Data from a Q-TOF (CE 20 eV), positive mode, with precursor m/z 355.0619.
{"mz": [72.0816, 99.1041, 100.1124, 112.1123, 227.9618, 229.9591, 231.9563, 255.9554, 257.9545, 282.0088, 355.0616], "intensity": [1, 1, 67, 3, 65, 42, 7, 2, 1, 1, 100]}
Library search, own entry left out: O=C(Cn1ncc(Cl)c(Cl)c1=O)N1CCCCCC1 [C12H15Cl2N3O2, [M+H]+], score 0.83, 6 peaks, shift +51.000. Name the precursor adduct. [M+H]+. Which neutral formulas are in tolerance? C8H14ClF3N4O6 (-2.2 ppm), C16H16Cl2N2O3 (+2.3 ppm), C15H15F5S2 (+3.1 ppm), C10H16ClF4N2O3P (+6.5 ppm), C12H11F5N4OS (-7.8 ppm); 154 CHNOPSFCl formulas within 10 ppm. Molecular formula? C16H16Cl2N2O3. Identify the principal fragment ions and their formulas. 227.9618 C9H4Cl2NO2+; 100.1124 C6H14N+. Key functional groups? amide, imide, benzene ring, aryl chloride. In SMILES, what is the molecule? C=C(C)CN(CC)C(=O)CN1C(=O)c2cc(Cl)c(Cl)cc2C1=O.
